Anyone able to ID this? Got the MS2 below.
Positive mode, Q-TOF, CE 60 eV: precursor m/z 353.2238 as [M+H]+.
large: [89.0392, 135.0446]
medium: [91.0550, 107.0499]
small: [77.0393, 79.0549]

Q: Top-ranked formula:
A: C22H28N2O2
Q: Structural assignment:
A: O=C(c1cccc(CO)c1)N1CCCN(CCCc2ccccc2)CC1
